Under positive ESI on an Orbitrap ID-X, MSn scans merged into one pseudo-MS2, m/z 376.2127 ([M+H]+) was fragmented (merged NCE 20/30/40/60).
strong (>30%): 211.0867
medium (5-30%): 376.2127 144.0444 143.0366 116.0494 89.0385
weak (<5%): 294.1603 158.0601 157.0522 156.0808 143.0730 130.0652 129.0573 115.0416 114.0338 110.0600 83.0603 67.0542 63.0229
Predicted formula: C22H25N5O. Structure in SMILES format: Cc1cncn1C1CCN(C(=O)c2cn(CCCC#N)c3ccccc23)CC1.
